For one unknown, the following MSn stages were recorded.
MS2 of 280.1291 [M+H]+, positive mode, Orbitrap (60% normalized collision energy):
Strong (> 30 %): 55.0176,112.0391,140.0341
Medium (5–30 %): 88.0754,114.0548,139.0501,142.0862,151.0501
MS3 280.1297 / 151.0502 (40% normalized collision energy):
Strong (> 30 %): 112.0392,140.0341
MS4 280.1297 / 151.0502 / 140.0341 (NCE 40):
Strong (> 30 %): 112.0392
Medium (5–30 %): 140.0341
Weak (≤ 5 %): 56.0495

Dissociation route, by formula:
C13H18N3O4+, minus C6H11NO2 gives C7H7N2O2+
Question: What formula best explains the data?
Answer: C13H17N3O4
Question: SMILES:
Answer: O=C(NCCC(=O)N1CCOCC1)c1ncccc1O
